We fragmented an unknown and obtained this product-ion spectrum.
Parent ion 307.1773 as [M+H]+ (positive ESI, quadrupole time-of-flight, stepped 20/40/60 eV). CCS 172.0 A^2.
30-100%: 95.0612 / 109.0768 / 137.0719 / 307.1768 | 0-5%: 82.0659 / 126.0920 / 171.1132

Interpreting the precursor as [M+H]+ gives M = 307.1773 - 1.0073, i.e. 306.1700 Da.
Formula: C15H22N4O3, +2.7 ppm, RDBE 7 (one of 16 candidates at 10 ppm).
Proposed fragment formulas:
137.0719 C7H9N2O+, loss of C8H14N2O2
109.0768 C6H9N2+, loss of C9H14N2O3
95.0612 C5H7N2+, loss of C10H16N2O3
Everything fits O1CCC2(C(N)=O)CN(C(=O)CCc3ccn(C)n3)CC2C1, a C15H22N4O3 molecule.
